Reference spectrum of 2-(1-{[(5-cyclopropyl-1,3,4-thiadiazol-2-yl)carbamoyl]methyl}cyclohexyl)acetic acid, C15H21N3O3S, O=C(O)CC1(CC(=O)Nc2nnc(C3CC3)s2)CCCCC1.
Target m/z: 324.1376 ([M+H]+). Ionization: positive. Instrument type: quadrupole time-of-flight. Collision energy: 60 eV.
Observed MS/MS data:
above 30% of base peak: [75.0022, 81.0709, 95.0864, 100.0222, 142.0439]
5-30%: [77.0396, 79.0552, 91.0554, 93.0709, 105.0709, 123.0806, 125.0175]
CCS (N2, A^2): 176.9
